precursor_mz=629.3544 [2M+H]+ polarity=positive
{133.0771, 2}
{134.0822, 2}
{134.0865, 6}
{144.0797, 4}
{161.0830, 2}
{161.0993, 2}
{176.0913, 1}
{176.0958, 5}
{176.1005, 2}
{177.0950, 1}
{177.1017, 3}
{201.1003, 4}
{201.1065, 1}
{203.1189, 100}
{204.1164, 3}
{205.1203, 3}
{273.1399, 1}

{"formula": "C17H22N4O2", "fragments": "203.1189 C12H15N2O+, 201.1003 C12H13N2O+, 177.1017 C10H13N2O+, 144.0797 C10H10N+", "groups": "amide; aniline nitrogen; benzene ring", "smiles": "CC(=O)N1CCc2cc(NC(C)c3nc(C(C)C)no3)ccc21", "instrument": "Bruker timsTOF Pro 2", "collision_energy": "60 eV", "ccs": "252.0"}
